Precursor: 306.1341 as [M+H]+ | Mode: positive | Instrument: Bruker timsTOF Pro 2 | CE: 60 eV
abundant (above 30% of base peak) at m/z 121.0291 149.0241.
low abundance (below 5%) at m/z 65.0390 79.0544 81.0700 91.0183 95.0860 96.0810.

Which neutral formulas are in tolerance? C16H19NO5 (+1.6 ppm), C17H15N5O (-2.7 ppm), C11H20ClF4N3 (-4.5 ppm), C17H20FNOS (+6.1 ppm); 30 CHNOPSFCl formulas within 10 ppm
What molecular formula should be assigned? C16H19NO5
Major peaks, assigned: 149.0241 C8H5O3+; 121.0291 C7H5O2+
Assigned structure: O1COc2cc(C(=O)N3CCCC(CCC(=O)O)C3)ccc21
